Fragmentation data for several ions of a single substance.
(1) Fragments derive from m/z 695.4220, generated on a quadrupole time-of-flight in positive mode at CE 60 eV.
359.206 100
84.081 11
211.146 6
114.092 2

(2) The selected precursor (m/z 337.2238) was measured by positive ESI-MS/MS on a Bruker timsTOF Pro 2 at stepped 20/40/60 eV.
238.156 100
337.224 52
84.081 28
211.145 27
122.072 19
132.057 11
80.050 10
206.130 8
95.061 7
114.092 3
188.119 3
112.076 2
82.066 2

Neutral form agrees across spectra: 336.2164 from 695.4220 as [2M+Na]+; 336.2165 from 337.2238 as [M+H]+.
What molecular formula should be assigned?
C17H28N4O3
Assign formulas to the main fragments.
from the [2M+Na]+ precursor, 359.206 C17H28N4NaO3+; 84.081 C5H10N+
Enter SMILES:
COC1CC(C(=O)N2CCCC2)N(Cc2noc(C(C)(C)C)n2)C1
